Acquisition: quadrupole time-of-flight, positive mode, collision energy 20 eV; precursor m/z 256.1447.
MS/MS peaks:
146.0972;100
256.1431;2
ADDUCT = [M+H]+
NEUTRAL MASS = 255.1372
FORMULA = C15H17N3O
SMILES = c1ccc2c(c1)CCN(Cc1nnc(C3CC3)o1)C2
